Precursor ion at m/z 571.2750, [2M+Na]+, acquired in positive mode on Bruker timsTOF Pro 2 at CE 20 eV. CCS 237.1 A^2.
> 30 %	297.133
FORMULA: C14H18N4O2
